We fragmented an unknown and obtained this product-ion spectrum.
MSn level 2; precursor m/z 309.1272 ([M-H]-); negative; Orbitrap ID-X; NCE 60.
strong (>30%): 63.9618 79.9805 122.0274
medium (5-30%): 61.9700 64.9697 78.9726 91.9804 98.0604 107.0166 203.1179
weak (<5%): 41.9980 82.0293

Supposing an [M-H]- ion, M works out to 309.1272 + 1.0073 = 310.1345 Da.
Only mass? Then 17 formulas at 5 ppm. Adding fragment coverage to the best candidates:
C9H23N6O2PS +1.3 ppm, 100%
C15H22N2O3S -2.1 ppm, 100%
C13H16F2N6O -2.9 ppm, 30%
C8H19FN8O2S +2.9 ppm, 100%
Fragment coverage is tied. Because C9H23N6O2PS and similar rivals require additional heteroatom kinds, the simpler C15H22N2O3S is chosen (-2.1 ppm; RDBE 6).
Explaining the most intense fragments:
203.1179 C12H15N2O-, loss of C3H6O2S
122.0274 C3H8NO2S-, loss of C12H13NO
98.0604 C5H8NO-, loss of C10H13NO2S
91.9804 CH2NO2S-, loss of C14H19NO
79.9805 H2NO2S-, loss of C15H19NO
78.9726 HNO2S-, loss of C15H20NO
64.9697 HO2S-, loss of C15H20N2O
63.9618 O2S-, loss of C15H21N2O
61.9700 NOS-, loss of C15H21NO2
Conclusion: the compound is O=S(=O)(CCC)NCC1CC(=O)N(Cc2ccccc2)C1, formula C15H22N2O3S.
